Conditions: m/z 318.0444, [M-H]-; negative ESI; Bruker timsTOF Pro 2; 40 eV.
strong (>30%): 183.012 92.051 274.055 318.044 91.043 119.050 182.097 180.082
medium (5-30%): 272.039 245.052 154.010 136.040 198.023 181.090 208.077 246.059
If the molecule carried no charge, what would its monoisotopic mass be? 319.0514. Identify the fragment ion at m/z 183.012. C8H7O3S-. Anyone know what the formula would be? C15H13NO5S. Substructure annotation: carboxylic acid; aniline nitrogen; sulfonamide; benzene ring. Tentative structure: O=C(O)c1cccc(NS(=O)(=O)c2ccc3c(c2)COC3)c1. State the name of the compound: 3-(1,3-dihydro-2-benzofuran-5-sulfonamido)benzoic acid.
